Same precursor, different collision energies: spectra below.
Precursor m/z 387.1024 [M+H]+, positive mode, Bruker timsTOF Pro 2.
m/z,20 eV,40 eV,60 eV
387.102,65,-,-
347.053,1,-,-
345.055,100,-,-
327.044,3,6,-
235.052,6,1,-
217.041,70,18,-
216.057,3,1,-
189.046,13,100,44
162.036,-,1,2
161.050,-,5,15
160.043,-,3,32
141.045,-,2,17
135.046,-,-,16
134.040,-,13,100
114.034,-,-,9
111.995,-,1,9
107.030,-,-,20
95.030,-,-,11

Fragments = 345.055 C16H11ClFN4O2+; 160.043 C9H5FN2+; 141.045 C9H5N2+; 95.030 C6H4F+
Formula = C19H16ClFN4O2
Smiles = CC(C)N(C(=O)c1nn(-c2ccc(F)cc2)ccc1=O)c1ccc(Cl)cn1
